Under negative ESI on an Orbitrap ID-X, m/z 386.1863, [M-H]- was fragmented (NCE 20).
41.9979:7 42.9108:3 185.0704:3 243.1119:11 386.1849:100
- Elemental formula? C24H25N3O2
- Suggested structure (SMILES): CC(C)Cn1cc(C(=O)NCCc2c[nH]c3ccccc23)c2ccccc2c1=O
